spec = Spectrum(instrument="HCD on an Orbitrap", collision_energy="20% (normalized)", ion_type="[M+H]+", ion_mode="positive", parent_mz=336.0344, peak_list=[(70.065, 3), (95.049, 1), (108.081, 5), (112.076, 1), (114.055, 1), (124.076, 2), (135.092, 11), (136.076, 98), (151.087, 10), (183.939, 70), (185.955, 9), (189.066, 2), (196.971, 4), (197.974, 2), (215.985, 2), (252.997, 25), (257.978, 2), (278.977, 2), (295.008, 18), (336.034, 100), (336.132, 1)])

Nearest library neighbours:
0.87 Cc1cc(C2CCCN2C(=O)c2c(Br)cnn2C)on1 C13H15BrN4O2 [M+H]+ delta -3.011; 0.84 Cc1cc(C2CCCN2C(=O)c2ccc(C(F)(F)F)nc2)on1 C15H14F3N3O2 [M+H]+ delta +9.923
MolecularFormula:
C14H14BrN3O2
What's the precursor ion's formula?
C14H15BrN3O2+
Give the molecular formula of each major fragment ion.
252.997 C10H10BrN2O+; 196.971 C7H6BrN2+; 185.955 C6H5BrNO+; 183.939 C6H3BrNO+; 151.087 C8H11N2O+; 136.076 C8H10NO+; 135.092 C8H11N2+; 108.081 C7H10N+
What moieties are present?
amide; pyridine; pyrrolidine; aryl bromide
Propose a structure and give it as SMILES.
Cc1cc(C2CCCN2C(=O)c2cncc(Br)c2)on1
